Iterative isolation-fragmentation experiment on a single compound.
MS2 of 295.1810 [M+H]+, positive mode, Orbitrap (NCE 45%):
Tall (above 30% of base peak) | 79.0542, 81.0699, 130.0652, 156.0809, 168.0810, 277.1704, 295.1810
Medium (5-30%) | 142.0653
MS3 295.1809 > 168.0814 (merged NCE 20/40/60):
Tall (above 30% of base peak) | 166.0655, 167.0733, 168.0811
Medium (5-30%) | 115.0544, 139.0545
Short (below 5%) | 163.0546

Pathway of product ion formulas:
C19H23N2O+ -(C7H13NO)-> C12H10N+
Question: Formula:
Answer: C19H22N2O
Question: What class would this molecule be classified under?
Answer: Alkaloids and derivatives / Cinchona alkaloids
Question: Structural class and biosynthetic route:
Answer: Alkaloids / Tryptophan alkaloids
Question: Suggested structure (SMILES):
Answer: C=CC1CN2CCC1CC2C(O)c1ccnc2ccccc12
